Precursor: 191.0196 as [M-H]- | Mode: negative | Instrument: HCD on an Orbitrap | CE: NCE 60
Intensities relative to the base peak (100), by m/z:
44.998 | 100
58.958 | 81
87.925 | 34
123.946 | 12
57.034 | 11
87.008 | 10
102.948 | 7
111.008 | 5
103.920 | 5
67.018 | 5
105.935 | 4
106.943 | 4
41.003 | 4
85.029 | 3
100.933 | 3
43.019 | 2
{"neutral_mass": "192.0270", "candidate_formulas": "C6H8O7 (-0.7 ppm), C7H7ClF2N2 (+1.5 ppm)", "formula": "C6H8O7", "precursor_ion": "C6H7O7-", "fragments": "87.008 C3H3O3-; 57.034 C3H5O-; 44.998 CHO2-", "rdbe": "3", "class": "Tricarboxylic acids and derivatives", "np_class": "Fatty acids; Fatty Acids and Conjugates; Hydroxy fatty acids", "groups": "carboxylic acid; alcohol", "name": "citric acid", "smiles": "O=C(O)CC(O)(CC(=O)O)C(=O)O"}
